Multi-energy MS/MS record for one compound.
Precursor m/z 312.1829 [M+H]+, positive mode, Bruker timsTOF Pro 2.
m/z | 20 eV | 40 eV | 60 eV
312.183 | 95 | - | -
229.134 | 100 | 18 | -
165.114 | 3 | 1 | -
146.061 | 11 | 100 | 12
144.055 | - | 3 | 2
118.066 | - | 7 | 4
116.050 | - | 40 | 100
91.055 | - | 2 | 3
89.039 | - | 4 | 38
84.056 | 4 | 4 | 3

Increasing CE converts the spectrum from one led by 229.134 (C14H17N2O+) to one led by 116.050 (C8H6N+).
{"fragments": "229.134 C14H17N2O+; 146.061 C9H8NO+; 116.050 C8H6N+; 89.039 C7H5+", "formula": "C17H21N5O", "smiles": "c1(C2CCCCN2Cc2cc(C#N)ccc2OC)n[nH]c(C)n1"}
